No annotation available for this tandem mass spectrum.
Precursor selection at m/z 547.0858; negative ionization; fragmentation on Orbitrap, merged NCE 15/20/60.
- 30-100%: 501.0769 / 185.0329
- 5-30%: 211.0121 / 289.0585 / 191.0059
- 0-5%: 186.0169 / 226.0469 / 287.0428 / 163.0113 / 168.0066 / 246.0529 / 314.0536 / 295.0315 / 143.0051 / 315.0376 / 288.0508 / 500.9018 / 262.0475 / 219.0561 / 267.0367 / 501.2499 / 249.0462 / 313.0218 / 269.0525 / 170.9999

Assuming [M+HCOO]-, what neutral mass results? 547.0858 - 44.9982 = 502.0876 Da.
Mass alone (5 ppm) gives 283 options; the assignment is C24H12F6N4O2, error +2.3 ppm, RDBE 18.
Annotated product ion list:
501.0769 C24H11F6N4O2-, loss of formic acid from the adduct (CH2O2)
211.0121 C9H2F3N2O-, loss of C16H11F3N2O3
191.0059 C9HF2N2O-, loss of C16H12F4N2O3
186.0169 C8H3F3NO-, loss of C17H10F3N3O3
185.0329 C8H4F3N2-, loss of C17H9F3N2O4
The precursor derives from DJ-V-159 (C24H12F6N4O2), SMILES N#Cc1ccc(NC(=O)c2cccc(C(=O)Nc3ccc(C#N)c(C(F)(F)F)c3)c2)cc1C(F)(F)F.
